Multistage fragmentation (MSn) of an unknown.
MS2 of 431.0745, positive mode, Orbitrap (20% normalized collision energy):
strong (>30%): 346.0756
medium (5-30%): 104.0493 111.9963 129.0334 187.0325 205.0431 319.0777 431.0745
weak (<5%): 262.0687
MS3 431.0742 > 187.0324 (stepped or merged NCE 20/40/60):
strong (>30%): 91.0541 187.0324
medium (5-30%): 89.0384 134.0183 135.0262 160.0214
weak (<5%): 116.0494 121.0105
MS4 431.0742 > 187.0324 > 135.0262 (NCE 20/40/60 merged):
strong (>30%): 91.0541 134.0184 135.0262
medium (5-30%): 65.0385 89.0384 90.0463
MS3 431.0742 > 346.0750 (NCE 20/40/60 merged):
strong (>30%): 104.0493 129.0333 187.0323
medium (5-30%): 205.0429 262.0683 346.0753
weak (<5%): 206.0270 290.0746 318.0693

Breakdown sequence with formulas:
C21H15N6OS2+ -(C3H3NS)-> C18H12N5OS+
What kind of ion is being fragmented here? [M+H]+. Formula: C21H14N6OS2. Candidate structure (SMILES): O=c1c(N=Nc2nccs2)c(-c2ccccc2)[nH]n1-c1nc(-c2ccccc2)cs1. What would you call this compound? BTSA1.
